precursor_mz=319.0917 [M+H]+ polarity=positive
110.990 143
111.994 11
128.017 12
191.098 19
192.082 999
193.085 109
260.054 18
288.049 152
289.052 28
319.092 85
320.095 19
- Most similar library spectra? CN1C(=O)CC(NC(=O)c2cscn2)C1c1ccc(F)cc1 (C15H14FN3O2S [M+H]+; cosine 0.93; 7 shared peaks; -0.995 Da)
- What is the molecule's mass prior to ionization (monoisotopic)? 318.0838
- what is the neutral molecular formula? C16H15FN2O2S
- Fragmentation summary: 288.049 C15H11FNO2S+; 192.082 C11H11FNO+; 110.990 C5H3OS+
- Please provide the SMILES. CN1C(=O)CC(NC(=O)c2ccsc2)C1c1ccc(F)cc1
- Instrument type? Bruker timsTOF Pro 2
- CE: 20 eV
- CCS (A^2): 176.6
